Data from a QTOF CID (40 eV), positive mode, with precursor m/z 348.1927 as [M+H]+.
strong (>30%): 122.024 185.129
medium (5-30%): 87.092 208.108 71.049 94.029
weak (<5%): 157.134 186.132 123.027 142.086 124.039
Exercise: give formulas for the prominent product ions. 208.108 C10H14N3O2+, 185.129 C9H17N2O2+, 157.134 C8H17N2O+, 122.024 C6H4NO2+, 94.029 C5H4NO+, 87.092 C4H11N2+, 71.049 C4H7O+. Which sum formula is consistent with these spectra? C18H25N3O4. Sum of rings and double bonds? 8. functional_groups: amide; pyridine; piperazine. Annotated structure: CC(C)Oc1ccc(C(=O)N2CCN(C(=O)C3CCCO3)CC2)cn1.
